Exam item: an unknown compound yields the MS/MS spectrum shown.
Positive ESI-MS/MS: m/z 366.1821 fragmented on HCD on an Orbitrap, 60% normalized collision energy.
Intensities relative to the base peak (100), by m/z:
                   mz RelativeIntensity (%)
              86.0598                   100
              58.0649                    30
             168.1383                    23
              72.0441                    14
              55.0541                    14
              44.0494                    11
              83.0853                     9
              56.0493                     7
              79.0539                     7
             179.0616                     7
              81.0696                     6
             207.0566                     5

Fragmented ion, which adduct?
[M+H]+
Identify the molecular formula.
C18H24FN3O4
Candidate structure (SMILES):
NC(=O)c1cc(NC(=O)N2CCOCC2C2CCCCC2O)ccc1F
